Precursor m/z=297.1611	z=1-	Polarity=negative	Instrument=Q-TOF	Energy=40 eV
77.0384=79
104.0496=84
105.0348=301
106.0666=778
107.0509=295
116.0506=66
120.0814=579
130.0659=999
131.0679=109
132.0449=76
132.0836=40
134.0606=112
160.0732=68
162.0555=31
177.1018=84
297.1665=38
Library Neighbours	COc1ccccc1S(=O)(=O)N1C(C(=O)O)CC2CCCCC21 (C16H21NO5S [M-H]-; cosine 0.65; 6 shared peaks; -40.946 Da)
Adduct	[M-H]-
Candidate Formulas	C18H22N2O2 (+0.8 ppm), C8H20F2N8O2 (+2.2 ppm), C13H25F3N2S (-2.3 ppm), C12H24F2N2O4 (-6.8 ppm); 25 CHNOPSFCl formulas within 10 ppm
Formula	C18H22N2O2
Fragments	177.1018 C10H13N2O-, 134.0606 C8H8NO-, 130.0659 C9H8N-, 120.0814 C8H10N-, 107.0509 C7H7O-, 106.0666 C7H8N-, 105.0348 C7H5O-, 104.0496 C7H6N-
Smiles	N(CC(=O)NCc1cccc(CO)c1)c1c(C)cccc1C
